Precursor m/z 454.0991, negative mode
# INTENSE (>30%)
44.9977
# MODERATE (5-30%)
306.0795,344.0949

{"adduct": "[M+HCOO]-", "formula": "C19H18ClF2N3O3", "class": "Quinolines and derivatives / Quinoline carboxylic acids", "smiles": "NC1CN(c2c(F)cc3c(=O)c(C(=O)O)cn(C4CC4F)c3c2Cl)CC12CC2", "name": "Sitafloxacin", "instrument": "Orbitrap ID-X", "collision_energy": "NCE 20"}
